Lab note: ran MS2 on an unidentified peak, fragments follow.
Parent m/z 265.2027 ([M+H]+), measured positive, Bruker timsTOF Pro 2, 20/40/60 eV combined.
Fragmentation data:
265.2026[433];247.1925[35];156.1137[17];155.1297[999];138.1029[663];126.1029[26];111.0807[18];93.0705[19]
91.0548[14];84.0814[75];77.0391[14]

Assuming [M+H]+, what neutral mass results? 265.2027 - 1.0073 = 264.1954 Da.
At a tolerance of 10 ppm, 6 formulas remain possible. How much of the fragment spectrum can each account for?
C14H24N4O +1.6 ppm, 100%
C12H29N2O2P -4.7 ppm, 97%
C7H21FN10 +7.4 ppm, 60%
C14H24N4O is favoured by the fragmentation data (+1.6 ppm; RDBE 5).
Major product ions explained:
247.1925 C14H23N4+, loss of water (H2O)
155.1297 C7H15N4+, loss of C7H10O
138.1029 C7H12N3+, loss of C7H13NO
84.0814 C5H10N+, loss of C9H15N3O
Record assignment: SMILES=CC(C)(C)c1nc(CNC(=O)CCC2CCC2)n[nH]1; formula=C14H24N4O
